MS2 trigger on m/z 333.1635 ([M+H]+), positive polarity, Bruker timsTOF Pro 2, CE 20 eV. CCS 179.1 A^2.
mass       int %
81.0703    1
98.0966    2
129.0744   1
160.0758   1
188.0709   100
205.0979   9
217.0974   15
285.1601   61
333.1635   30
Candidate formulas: C18H21F5 (-0.4 ppm), C18H24N2O2S (+1.1 ppm), C17H26ClFO3 (+2.3 ppm), C23H21FO (-4.3 ppm), C15H25ClF4O (+9.7 ppm); 52 CHNOPSFCl formulas within 10 ppm. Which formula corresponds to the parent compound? C18H24N2O2S. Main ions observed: 285.1601 C17H21N2O2+; 217.0974 C12H13N2O2+; 205.0979 C11H13N2O2+; 188.0709 C11H10NO2+. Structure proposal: CSC1CCCCN(C(=O)c2cccc(N3CCCC3=O)c2)C1.
